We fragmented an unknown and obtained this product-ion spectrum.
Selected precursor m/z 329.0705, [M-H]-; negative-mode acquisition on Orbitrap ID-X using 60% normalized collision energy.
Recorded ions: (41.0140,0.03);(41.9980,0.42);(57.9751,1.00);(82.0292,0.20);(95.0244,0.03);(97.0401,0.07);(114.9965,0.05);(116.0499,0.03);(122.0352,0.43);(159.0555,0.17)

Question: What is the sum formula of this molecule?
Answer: C15H14N4O3S
Question: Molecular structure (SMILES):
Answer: O=C(CSc1nnc(Cc2ccccc2)o1)Nc1cc(C)on1
